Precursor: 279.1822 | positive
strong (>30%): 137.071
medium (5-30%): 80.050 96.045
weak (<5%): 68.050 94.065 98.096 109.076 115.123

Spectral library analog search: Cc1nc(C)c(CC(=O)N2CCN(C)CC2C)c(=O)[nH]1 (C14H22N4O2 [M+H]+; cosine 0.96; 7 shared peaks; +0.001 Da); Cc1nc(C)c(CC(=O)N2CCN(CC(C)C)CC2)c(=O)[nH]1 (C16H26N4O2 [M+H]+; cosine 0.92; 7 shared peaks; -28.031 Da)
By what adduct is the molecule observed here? [M+H]+
Elemental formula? C14H22N4O2
Formula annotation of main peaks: 137.071 C7H9N2O+; 109.076 C6H9N2+; 96.045 C5H6NO+; 94.065 C6H8N+; 80.050 C5H6N+
functional_groups: amide; secondary amine; piperazine; pyrimidine
Structure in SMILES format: Cc1nc(C)c(CC(=O)N2CC(C)NC(C)C2)c(=O)[nH]1
MS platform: Bruker timsTOF Pro 2
Collision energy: 60 eV
CCS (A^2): 163.1
